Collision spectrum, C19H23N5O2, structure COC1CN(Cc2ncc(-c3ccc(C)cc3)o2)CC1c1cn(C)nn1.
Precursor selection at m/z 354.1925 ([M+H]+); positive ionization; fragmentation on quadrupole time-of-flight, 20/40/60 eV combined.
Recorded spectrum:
strong (>30%): 354.193 [C19H24N5O2+] 195.125 [C9H15N4O+] 172.076 [C11H10NO+] 117.070
medium (5-30%): 135.092 [C8H11N2+] 126.092 119.050 115.055 94.066 [C6H8N+] 91.055 [C7H7+]
weak (<5%): 137.071 [C7H9N2O+] 122.084 [C7H10N2+] 111.068 107.061 [C6H7N2+]
Collision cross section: 190.9
